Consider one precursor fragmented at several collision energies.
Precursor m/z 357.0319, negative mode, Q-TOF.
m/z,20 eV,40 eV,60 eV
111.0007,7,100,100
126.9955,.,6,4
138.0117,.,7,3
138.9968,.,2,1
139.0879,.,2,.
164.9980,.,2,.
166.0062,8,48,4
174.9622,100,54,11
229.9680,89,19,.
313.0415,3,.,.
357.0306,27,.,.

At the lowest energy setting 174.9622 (C6H4ClO2S-) is the base peak; at the highest, 111.0007 (C6H4Cl-) is.
1. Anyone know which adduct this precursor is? [M-H]-
2. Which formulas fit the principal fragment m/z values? 229.9680 C8H5ClNO3S-, 174.9622 C6H4ClO2S-, 111.0007 C6H4Cl-
3. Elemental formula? C14H15ClN2O5S
4. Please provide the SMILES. O=C(O)c1ccc(S(=O)(=O)N2CC(=O)N(CC3CC3)C2)c(Cl)c1
